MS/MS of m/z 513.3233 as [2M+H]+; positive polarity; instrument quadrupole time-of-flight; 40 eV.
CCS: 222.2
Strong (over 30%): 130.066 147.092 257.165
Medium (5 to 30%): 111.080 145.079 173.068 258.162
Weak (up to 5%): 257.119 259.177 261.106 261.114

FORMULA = C16H20N2O
GROUPS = amide, benzene ring, indole
SMILES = C(=C)C(C)(C)CC(=O)Nc1c(C)[nH]c2ccccc12
